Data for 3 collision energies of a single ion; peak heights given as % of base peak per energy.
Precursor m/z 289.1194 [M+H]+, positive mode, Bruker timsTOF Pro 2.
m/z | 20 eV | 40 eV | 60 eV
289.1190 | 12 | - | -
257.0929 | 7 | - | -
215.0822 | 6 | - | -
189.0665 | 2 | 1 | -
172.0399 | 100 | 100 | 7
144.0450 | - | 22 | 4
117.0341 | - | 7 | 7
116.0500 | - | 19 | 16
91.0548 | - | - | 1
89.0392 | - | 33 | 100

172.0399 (C10H6NO2+) dominates at low energy and 89.0392 (C7H5+) at high energy.
Q: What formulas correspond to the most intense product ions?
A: 172.0399 C10H6NO2+, 144.0450 C9H6NO+, 116.0500 C8H6N+, 89.0392 C7H5+
Q: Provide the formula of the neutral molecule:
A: C15H16N2O4
Q: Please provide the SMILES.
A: n1coc(-c2ccc(C(=O)NC(C)CC(=O)OC)cc2)c1
